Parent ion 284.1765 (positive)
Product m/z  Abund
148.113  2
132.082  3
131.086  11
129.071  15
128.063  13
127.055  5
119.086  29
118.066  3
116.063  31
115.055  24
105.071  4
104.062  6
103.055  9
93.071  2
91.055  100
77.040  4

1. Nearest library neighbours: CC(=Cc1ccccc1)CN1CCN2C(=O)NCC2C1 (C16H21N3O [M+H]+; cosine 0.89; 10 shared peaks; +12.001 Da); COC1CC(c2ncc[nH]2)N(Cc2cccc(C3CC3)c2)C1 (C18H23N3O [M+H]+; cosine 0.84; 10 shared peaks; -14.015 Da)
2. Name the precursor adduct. [M+H]+
3. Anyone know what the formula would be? C17H21N3O
4. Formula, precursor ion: C17H22N3O+
5. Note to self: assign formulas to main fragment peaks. 119.086 C9H11+; 116.063 C9H8+; 91.055 C7H7+
6. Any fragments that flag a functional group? 91.055 = benzyl/tropylium; 77.040 = phenyl
7. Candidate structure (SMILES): N#CCC1(CNC(=O)N2CCc3ccccc3CC2)CC1
8. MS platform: Bruker timsTOF Pro 2
9. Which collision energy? 60 eV
10. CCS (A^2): 164.2
